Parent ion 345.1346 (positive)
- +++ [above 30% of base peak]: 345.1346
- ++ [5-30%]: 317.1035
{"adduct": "[M+H]+", "formula": "C20H16N4O2", "neutral_losses": "C2H4 (ethylene) to 317.1035", "smiles": "CCOC(=O)c1cnc2nc(-c3ccccc3)nn2c1-c1ccccc1", "instrument": "Orbitrap ID-X", "collision_energy": "20% (normalized)"}
